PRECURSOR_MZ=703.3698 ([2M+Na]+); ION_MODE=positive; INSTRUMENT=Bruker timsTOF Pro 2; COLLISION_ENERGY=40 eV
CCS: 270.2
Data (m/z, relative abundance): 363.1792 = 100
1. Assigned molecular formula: C19H24N4O2
2. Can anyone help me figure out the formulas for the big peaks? 363.1792 C19H24N4NaO2+
